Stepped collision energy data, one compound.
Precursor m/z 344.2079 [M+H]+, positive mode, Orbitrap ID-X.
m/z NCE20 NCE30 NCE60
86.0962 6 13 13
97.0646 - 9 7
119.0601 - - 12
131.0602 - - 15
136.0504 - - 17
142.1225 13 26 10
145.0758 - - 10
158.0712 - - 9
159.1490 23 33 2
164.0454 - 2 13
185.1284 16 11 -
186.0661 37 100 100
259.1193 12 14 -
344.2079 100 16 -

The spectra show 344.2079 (C18H26N5O2+) as the strongest signal at low energy, with 186.0661 (C10H8N3O+) taking its place at high energy.
1. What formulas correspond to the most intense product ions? 186.0661 C10H8N3O+; 185.1284 C9H17N2O2+; 159.1490 C8H19N2O+; 142.1225 C8H16NO+; 136.0504 C6H6N3O+; 131.0602 C8H7N2+; 119.0601 C7H7N2+; 86.0962 C5H12N+
2. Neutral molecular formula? C18H25N5O2
3. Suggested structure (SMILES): COCCN1CCC(NC(=O)c2cnn(-c3ccccc3)c2N)CC1
